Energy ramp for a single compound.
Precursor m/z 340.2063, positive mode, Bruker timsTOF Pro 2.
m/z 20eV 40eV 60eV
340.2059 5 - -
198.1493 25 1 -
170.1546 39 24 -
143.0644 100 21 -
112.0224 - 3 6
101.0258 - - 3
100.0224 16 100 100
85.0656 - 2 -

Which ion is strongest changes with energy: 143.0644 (C6H11N2S+) at the low end, 100.0224 (C4H6NS+) at the high end.
adduct	[M+H]+
fragments	198.1493 C11H20NO2+; 170.1546 C10H20NO+; 143.0644 C6H11N2S+; 100.0224 C4H6NS+
formula	C17H29N3O2S
smiles	CC(C)CC(NC(=O)C(C)(C)C)C(=O)N(C)CCc1nccs1
